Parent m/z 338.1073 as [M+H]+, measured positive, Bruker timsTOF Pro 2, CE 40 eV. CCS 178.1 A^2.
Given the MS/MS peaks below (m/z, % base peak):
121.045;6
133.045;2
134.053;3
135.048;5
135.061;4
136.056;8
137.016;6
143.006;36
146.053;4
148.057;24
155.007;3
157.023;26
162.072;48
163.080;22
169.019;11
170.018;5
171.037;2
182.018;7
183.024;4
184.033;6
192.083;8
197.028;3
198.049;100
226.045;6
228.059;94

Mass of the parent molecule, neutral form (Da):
337.0993
Formulas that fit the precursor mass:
C16H17ClFN3O2 (+2.0 ppm), C14H13F2N5O3 (+4.1 ppm), C14H21F2NO2S2 (+5.5 ppm), C9H22ClF2N5S2 (+8.0 ppm); 74 CHNOPSFCl formulas within 10 ppm
Formula:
C16H17ClFN3O2
Give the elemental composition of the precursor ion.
C16H18ClFN3O2+
Major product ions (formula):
228.059 C11H12ClFNO+, 198.049 C10H10ClFN+, 162.072 C10H9FN+
Rings/DBs:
9
Structure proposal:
Fc1ccc(C2CN(Cc3noc(C4CC4)n3)CCO2)c(Cl)c1
